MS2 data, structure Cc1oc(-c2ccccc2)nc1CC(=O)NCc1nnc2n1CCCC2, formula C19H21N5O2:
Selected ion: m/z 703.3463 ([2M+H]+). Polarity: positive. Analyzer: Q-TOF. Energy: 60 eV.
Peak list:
124.0878 2 C6H10N3+
136.0880 21 C7H10N3+
153.1143 100 C7H13N4+
179.0928 2 C8H11N4O+
200.0712 18 C12H10NO2+
352.1771 52 C19H22N5O2+
